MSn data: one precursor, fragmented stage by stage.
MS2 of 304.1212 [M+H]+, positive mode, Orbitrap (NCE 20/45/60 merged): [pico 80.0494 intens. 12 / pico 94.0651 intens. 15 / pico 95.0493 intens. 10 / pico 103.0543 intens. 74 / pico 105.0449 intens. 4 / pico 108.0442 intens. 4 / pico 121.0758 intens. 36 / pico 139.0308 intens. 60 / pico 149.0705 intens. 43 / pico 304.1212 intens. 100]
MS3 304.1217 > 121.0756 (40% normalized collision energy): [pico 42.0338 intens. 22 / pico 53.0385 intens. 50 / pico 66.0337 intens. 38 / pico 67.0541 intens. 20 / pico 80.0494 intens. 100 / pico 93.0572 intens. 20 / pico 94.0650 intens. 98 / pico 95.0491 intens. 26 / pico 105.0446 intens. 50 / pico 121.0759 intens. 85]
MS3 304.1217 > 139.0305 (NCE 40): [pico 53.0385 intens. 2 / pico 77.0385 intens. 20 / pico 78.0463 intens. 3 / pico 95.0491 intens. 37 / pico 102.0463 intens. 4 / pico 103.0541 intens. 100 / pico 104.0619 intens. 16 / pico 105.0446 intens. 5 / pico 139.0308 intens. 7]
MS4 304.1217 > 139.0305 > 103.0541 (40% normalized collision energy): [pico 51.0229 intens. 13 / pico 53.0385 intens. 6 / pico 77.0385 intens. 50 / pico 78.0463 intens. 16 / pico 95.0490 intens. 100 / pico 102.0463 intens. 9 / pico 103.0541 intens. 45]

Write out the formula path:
C16H19ClN3O+ -(C9H10ClNO)-> C7H9N2+
C16H19ClN3O+ -(C8H11N3O)-> C8H8Cl+ -(ClH)-> C8H7+
Formula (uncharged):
C16H18ClN3O
Give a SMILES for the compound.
Cn1cc(C2CC2C(=O)NCCc2ccc(Cl)cc2)cn1
